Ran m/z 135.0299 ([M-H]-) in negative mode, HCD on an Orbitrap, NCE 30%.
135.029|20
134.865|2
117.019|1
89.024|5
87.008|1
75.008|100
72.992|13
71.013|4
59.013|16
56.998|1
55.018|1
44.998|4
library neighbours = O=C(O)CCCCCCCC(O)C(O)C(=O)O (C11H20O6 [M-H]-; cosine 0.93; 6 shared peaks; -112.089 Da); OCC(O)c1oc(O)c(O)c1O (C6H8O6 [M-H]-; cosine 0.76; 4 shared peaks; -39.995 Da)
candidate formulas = C4H8O5 (0.0 ppm)
formula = C4H8O5
class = Organooxygen compounds
smiles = O=C(O)C(O)C(O)CO
name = L-threonic acid
reported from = Arabidopsis thaliana, Solanum lycopersicum, Homo sapiens, among others
